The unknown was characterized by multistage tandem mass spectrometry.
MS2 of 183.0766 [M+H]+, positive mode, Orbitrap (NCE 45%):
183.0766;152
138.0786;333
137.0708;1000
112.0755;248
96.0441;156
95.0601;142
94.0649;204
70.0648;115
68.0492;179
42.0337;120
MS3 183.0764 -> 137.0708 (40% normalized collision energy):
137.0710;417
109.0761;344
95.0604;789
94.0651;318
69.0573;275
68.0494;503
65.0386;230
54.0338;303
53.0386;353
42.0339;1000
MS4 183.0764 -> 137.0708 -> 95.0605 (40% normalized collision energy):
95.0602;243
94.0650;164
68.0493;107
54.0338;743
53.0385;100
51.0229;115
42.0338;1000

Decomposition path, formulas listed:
C8H11N2O3+ -(CH2O2)-> C7H9N2O+ -(C2H2O)-> C5H7N2+
Formula	C8H10N2O3
Smiles	Cc1nc(=O)[nH]c(C)c1CC(=O)O
